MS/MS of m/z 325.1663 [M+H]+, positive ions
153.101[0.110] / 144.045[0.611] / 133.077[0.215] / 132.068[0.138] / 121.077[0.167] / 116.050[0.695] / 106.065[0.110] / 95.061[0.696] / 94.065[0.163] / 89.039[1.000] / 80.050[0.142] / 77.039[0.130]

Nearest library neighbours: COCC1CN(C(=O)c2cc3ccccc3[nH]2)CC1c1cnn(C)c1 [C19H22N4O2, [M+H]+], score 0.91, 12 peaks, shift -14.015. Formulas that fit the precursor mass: C18H20N4O2 (+1.2 ppm), C15H21FN4O3 (-2.3 ppm), C18H28OS2 (+2.7 ppm); 34 CHNOPSFCl formulas within 10 ppm. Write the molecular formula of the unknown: C18H20N4O2. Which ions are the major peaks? 144.045 C9H6NO+, 133.077 C8H9N2+, 121.077 C7H9N2+, 116.050 C8H6N+, 95.061 C5H7N2+. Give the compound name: [(3S,4R)-1-(1H-indole-2-carbonyl)-4-(1-methyl-1H-pyrazol-4-yl)pyrrolidin-3-yl]methanol. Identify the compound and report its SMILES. Cn1cc(C2CN(C(=O)c3cc4ccccc4[nH]3)CC2CO)cn1. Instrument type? Bruker timsTOF Pro 2. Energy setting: 60 eV. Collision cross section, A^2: 183.0.
